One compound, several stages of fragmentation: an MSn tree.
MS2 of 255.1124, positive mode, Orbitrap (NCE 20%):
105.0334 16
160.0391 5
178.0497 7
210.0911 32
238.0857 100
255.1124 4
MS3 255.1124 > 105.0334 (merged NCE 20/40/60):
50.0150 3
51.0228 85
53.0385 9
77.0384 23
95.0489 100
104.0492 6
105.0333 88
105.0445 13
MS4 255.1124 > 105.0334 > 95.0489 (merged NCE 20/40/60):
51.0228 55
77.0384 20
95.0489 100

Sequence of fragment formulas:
C15H15N2O2+ -(C8H10N2O)-> C7H5O+
adduct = [M+H]+
formula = C15H14N2O2
class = Benzophenones
smiles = NC(=O)Cc1cccc(C(=O)c2ccccc2)c1N
name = Nepafenac
